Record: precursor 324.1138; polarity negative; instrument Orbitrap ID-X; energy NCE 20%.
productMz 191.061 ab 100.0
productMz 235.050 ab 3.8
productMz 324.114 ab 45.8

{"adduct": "[M-H]-", "formula": "C21H15N3O", "fragments": "191.061 C13H7N2-", "smiles": "Cc1ccccc1NC(=O)c1cc(C#N)c2c3ccccc3ccn12"}
